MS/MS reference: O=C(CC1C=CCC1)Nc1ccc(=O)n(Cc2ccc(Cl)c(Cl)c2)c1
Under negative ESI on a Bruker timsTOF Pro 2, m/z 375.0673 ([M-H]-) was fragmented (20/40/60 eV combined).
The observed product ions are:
107.026:32[C5H3N2O-] 108.033:426[C5H4N2O-] 135.020:566[C6H3N2O2-] 172.076:37 215.082:22[C12H11N2O2-] 216.091:305[C12H12N2O2-] 375.068:999[C19H17Cl2N2O2-]
CCS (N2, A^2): 196.0
